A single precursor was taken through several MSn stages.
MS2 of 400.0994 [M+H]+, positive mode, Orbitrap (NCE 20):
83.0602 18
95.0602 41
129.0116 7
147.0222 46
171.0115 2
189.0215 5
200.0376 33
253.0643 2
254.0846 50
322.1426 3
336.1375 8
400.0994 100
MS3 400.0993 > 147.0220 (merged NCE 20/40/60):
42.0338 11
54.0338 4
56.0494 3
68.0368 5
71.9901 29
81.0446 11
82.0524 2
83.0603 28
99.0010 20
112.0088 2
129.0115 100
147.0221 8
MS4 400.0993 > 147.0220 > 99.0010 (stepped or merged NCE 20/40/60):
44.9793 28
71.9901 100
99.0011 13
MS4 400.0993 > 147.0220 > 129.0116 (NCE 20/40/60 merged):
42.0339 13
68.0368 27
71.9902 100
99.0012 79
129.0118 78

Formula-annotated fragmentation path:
C16H22N3O5S2+ -(C12H15NO3S)-> C4H7N2O2S+ -(CH4O2)-> C3H3N2S+
C16H22N3O5S2+ -(C12H15NO3S)-> C4H7N2O2S+ -(H2O)-> C4H5N2OS+
1. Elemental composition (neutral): C16H21N3O5S2
2. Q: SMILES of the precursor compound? COc1ccccc1S(=O)(=O)N1CCC(S(=O)(=O)c2nccn2C)CC1
